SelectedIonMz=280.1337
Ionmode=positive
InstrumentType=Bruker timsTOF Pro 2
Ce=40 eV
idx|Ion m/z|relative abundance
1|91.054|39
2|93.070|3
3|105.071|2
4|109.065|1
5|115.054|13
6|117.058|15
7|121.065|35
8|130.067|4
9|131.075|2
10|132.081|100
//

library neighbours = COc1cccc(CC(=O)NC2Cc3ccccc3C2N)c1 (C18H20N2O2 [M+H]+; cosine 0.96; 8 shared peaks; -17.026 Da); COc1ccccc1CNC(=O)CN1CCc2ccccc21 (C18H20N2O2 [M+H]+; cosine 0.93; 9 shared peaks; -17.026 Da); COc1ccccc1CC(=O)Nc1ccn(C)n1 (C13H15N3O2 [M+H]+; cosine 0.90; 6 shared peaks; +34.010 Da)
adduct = [M+H-NH3]+
neutral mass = 296.1525
formula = C18H20N2O2
smiles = COc1ccccc1CC(=O)NC1Cc2ccccc2C1N
